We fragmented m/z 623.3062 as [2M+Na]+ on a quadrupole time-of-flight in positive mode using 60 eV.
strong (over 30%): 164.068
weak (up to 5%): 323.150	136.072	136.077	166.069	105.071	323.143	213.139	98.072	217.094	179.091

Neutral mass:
300.1586
Formula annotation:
C16H20N4O2
Formula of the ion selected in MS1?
C32H40N8NaO4+
Which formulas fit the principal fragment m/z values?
164.068 C7H11NNaO2+, 136.077 C8H10NO+
Which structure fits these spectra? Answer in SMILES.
COCC1CCCN1C(=O)Cn1cc(-c2ccccc2)nn1
